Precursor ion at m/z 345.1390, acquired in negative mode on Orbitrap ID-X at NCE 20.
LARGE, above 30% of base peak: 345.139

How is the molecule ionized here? [M-H]-. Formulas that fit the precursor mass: C17H22N4O2S (-0.2 ppm), C18H28Cl2O2 (-1.0 ppm), C18H23N2O3P (+4.8 ppm); 35 CHNOPSFCl formulas within 5 ppm. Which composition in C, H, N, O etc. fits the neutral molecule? C17H22N4O2S. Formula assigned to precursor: C17H21N4O2S-. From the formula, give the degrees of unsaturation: 9.
